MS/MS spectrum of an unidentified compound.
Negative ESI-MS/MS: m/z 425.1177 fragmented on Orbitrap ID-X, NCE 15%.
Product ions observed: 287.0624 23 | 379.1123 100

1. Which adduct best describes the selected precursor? [M+HCOO]-
2. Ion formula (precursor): C22H21N2O5S-
3. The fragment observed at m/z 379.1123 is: C21H19N2O3S-
4. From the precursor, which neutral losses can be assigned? CH2O2 (formic acid from the adduct) to 379.1123
5. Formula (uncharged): C21H20N2O3S
6. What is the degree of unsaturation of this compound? 13
7. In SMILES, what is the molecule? COc1ccc(OCC(=O)Nc2ccc(SCc3cccnc3)cc2)cc1
